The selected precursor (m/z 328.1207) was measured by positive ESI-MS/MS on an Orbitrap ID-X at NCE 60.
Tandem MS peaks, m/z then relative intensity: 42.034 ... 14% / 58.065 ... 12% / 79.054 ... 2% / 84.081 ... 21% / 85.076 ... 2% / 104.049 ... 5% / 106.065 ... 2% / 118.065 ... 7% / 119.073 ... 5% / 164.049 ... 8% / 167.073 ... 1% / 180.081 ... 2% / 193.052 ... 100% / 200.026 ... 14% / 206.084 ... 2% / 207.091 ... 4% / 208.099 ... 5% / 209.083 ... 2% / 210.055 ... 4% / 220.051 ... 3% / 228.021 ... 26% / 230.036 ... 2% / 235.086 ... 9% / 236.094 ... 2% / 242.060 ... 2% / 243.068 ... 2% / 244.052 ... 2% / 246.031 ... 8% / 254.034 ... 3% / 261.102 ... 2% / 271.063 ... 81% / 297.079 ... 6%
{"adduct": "[M+H]+", "formula": "C18H18ClN3O", "rdbe": "11", "class": "Benzoxazepines / Dibenzoxazepines", "smiles": "CN1CCN(C2=Nc3ccccc3Oc3ccc(Cl)cc32)CC1", "name": "loxapine"}
